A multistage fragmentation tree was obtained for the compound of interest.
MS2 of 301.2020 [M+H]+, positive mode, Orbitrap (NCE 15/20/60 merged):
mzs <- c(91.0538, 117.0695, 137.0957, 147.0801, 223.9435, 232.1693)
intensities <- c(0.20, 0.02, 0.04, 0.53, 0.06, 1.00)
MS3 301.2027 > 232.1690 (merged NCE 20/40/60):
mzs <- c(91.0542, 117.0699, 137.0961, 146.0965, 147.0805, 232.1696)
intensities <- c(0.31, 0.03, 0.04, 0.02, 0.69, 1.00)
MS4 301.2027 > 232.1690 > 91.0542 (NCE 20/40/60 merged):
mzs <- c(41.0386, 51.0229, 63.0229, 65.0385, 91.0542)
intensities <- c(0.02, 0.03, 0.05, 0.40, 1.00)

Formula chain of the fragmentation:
C17H25N4O+ -(C2H3N3)-> C15H22NO+ -(C8H15NO)-> C7H7+
1. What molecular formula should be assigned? C17H24N4O
2. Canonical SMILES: C(CC)c1ccc(C(=O)NC(Cn2ccnn2)C(C)C)cc1
